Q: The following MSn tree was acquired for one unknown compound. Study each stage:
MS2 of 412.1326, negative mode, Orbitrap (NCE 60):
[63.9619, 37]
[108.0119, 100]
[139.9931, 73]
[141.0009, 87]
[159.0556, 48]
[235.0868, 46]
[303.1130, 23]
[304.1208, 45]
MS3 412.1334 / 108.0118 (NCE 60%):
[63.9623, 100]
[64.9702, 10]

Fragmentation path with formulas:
C21H22N3O4S-, minus C19H16N2O2 gives C2H6NO2S-
{"adduct": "[M-H]-", "formula": "C21H23N3O4S", "smiles": "CN(C)S(=O)(=O)c1ccc(C(=O)Nc2ccc3c(c2)N(C(=O)C2CC2)CC3)cc1"}
